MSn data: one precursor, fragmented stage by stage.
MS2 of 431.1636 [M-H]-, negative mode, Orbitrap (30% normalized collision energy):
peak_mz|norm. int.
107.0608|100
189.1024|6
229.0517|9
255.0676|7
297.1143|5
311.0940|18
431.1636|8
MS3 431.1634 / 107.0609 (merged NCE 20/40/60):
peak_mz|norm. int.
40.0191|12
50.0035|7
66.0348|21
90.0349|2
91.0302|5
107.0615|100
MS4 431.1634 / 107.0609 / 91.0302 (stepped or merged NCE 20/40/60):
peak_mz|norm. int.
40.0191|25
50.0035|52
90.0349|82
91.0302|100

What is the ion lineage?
C23H20FN6O2-, minus C17H13FN4O2 gives C6H7N2-, minus CH4 gives C5H3N2-
FORMULA: C23H21FN6O2
SMILES: Cc1cccc(NC(=O)C2CCCN(c3ncnc4onc(-c5ccc(F)cc5)c34)C2)n1
